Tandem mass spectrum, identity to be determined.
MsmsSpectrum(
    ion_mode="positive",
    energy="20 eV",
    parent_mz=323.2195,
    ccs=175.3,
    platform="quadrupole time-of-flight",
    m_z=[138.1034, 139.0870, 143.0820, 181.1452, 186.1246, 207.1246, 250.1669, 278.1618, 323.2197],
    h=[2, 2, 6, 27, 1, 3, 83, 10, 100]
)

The [M+H]+ assignment implies a neutral mass of 323.2195 - 1.0073 = 322.2122 Da.
19 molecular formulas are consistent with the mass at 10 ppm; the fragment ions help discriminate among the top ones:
C15H26N6O2 +1.6 ppm, 100%
C12H27FN6O3 -2.0 ppm, 79%
C13H31N4O3P -3.6 ppm, 76%
C13H25F3N6 +9.1 ppm, 94%
C15H26N6O2 explains m/z 143.0820 as C6H11N2O2+, a fragment for which C13H25F3N6 has no subformula.
Formula C15H26N6O2 matches the most product ion signal (+1.6 ppm, 6 rings plus double bonds).
Reading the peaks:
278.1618 C13H20N5O2+, loss of dimethylamine or ethylamine (C2H7N)
250.1669 C12H20N5O+, loss of C3H7NO
181.1452 C9H17N4+, loss of C6H10N2O2
143.0820 C6H11N2O2+, loss of C9H16N4
Explained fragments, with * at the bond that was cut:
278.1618 *C(=O)C(C)NC(=O)N1CCn2c(C(C)C)nnc2C1C
250.1669 *C(C)NC(=O)N1CCn2c(C(C)C)nnc2C1C
181.1452 *N1CCn2c(C(C)C)nnc2C1C
143.0820 *C(=O)NC(C)C(=O)N(C)C
Formula C15H26N6O2 - structure CC(NC(=O)N1CCn2c(C(C)C)nnc2C1C)C(=O)N(C)C.
